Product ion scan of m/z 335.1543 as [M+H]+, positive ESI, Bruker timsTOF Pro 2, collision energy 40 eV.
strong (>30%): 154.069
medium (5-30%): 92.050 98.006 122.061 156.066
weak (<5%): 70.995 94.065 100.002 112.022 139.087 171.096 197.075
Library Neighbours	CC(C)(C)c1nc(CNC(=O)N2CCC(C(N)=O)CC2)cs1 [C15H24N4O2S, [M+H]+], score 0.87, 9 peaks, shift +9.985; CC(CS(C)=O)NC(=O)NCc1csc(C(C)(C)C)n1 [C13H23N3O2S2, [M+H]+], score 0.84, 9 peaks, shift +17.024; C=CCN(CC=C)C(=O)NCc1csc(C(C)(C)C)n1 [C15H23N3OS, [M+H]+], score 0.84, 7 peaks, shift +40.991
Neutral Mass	334.1463
Candidate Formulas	C16H22N4O2S (+2.0 ppm), C18H23ClN2O2 (+6.6 ppm), C13H26N4O2S2 (-8.1 ppm); 53 CHNOPSFCl formulas within 10 ppm
Formula	C16H22N4O2S
Smiles	COc1ncccc1CNC(=O)NCc1csc(C(C)(C)C)n1
